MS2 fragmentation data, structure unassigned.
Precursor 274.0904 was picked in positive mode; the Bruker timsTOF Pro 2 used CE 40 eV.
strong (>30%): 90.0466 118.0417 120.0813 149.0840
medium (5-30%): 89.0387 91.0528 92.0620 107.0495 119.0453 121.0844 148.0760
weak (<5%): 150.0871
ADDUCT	[M+H]+
FORMULA	C15H15NO2S
SMILES	CNC(=O)c1ccc(CSc2ccccc2O)cc1
